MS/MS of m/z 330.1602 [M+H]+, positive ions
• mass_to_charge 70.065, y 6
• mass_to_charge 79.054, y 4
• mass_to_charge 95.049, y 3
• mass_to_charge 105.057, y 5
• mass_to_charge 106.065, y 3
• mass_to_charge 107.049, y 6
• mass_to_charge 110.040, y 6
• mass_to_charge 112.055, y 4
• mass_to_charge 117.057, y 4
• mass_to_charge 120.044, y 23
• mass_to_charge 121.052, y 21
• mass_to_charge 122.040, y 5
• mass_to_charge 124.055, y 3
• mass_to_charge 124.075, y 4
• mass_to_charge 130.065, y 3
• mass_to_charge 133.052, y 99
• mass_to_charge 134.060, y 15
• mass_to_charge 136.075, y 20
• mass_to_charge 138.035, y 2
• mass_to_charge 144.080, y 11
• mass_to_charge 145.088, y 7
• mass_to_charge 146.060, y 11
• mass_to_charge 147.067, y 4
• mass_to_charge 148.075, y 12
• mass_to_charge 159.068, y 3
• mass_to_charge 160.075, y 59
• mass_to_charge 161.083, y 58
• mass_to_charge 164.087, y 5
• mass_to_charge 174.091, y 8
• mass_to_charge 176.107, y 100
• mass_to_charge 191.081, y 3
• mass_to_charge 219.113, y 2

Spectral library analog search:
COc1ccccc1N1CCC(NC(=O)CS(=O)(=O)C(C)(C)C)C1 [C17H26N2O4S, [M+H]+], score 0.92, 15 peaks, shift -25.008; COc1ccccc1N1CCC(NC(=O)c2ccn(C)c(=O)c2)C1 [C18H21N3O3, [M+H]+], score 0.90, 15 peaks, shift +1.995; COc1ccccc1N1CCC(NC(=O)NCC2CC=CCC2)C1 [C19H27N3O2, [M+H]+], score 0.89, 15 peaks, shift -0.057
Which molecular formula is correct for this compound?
C18H20FN3O2
Determine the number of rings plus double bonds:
10
Give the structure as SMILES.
COc1ccccc1N1CCC(NC(=O)Nc2cccc(F)c2)C1
Which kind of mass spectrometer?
Orbitrap ID-X
CE:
NCE 60%
